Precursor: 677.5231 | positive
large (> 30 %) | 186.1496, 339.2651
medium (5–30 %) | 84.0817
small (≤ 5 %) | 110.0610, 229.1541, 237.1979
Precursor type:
[2M+H]+
Predicted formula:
C19H34N2O3
Diagnostic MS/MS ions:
84.0817 = tetrahydropyridinium (piperidine type)
Detected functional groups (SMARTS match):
urea, piperidine
Resolved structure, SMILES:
CCC1CCCCC1NC(=O)N1CCC(OCC2CCOC2)CC1
Which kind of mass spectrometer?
Bruker timsTOF Pro 2
Energy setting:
20/40/60 eV combined
CCS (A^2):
272.4
